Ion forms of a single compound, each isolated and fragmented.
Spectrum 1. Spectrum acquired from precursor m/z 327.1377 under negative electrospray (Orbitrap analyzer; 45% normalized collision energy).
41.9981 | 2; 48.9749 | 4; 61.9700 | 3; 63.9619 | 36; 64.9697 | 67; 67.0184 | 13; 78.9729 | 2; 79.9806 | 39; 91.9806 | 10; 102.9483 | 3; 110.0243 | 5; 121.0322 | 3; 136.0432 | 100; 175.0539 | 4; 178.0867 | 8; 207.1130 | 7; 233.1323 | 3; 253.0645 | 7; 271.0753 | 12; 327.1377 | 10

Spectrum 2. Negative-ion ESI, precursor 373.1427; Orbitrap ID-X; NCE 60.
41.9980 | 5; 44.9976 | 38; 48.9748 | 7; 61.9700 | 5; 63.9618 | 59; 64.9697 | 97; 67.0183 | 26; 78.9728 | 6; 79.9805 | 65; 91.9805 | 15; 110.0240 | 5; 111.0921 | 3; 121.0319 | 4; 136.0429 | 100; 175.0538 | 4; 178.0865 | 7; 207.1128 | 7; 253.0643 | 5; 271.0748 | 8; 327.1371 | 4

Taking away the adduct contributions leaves 328.1450 from 327.1377 as [M-H]-, 328.1445 from 373.1427 as [M+HCOO]-.
Question: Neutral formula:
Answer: C15H24N2O4S
Question: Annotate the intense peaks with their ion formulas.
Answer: from the [M+HCOO]- precursor, 136.0429 C4H10NO2S-, 79.9805 H2NO2S-, 67.0183 C4H3O-, 64.9697 HO2S-, 63.9618 O2S-
Question: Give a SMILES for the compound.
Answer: C(CC)CS(=O)(=O)NCC1CCN(C(=O)c2ccoc2)CC1
